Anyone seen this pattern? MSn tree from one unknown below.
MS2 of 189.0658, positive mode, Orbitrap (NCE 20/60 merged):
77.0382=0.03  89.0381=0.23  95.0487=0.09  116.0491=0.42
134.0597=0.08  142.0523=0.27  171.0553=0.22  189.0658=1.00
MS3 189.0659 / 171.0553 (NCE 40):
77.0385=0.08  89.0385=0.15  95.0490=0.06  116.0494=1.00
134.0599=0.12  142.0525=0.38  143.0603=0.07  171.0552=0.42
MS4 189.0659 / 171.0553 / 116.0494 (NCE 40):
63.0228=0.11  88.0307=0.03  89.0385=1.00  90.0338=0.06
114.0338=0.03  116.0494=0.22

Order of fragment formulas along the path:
C10H9N2O2+, minus H2O gives C10H7N2O+, minus C2HNO gives C8H6N+
1. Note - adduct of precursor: [M+H]+
2. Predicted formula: C10H8N2O2
3. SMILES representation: O=C(O)c1ccn(-c2ccccc2)n1
